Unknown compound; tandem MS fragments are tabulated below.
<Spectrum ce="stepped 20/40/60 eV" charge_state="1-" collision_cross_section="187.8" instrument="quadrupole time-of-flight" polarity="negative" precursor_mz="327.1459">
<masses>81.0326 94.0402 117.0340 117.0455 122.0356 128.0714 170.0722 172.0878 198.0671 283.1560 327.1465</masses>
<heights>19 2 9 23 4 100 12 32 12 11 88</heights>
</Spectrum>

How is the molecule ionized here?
[M-H]-
Precursor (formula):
C17H19N4O3-
Note: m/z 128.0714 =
C6H10NO2-
Loss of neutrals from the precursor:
CO2 (carbon dioxide) to 283.1560
What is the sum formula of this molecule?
C17H20N4O3
Unsaturation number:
10
Proposed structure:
O=C(O)C1CCCN(C(=O)CCc2nncn2-c2ccccc2)C1
